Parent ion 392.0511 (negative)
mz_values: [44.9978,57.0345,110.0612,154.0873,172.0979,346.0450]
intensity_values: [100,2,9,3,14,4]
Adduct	[M+HCOO]-
Neutral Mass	347.0532
Formula	C14H19BrFNO3
Precursor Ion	C15H20BrFNO5-
Neutral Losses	CH2O2 (formic acid from the adduct) to 346.0450
Name	(3R,5S)-1-[2-(4-bromo-2-fluorophenyl)-2-hydroxypropyl]-5-(hydroxymethyl)pyrrolidin-3-ol
Smiles	CC(O)(CN1CC(O)CC1CO)c1ccc(Br)cc1F
Instrument	Orbitrap ID-X, MSn scans merged into one pseudo-MS2
Collision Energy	merged NCE 15/20/40/60
